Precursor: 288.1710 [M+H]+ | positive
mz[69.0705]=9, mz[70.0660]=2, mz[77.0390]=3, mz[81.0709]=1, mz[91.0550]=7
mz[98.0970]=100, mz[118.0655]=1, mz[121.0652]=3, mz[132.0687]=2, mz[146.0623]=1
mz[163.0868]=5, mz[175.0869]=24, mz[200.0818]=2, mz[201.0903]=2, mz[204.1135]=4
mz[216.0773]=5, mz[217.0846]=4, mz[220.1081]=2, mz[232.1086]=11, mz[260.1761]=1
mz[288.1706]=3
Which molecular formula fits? C16H21N3O2
Exam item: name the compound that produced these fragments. 5-[(2-ethylazetidin-1-yl)methyl]-3-(3-methoxy-4-methylphenyl)-1,2,4-oxadiazole
Suggested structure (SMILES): CCC1CCN1Cc1nc(-c2ccc(C)c(OC)c2)no1
Instrument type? Bruker timsTOF Pro 2
CE: stepped 20/40/60 eV
CCS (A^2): 178.6
